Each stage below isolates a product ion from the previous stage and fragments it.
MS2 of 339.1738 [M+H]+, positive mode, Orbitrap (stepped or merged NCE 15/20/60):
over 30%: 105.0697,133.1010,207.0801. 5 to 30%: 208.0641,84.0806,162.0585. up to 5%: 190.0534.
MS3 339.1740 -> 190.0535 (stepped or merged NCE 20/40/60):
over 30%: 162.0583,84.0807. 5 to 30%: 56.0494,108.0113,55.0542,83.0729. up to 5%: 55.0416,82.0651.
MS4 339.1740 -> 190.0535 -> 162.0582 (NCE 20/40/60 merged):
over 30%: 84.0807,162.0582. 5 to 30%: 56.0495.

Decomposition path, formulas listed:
C17H27N2O3S+ -(C10H15N)-> C7H12NO3S+ -(CO)-> C6H12NO2S+
Elemental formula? C17H26N2O3S. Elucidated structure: CCC(NC(=O)C1CCCN(S(C)(=O)=O)C1)c1ccc(C)cc1.
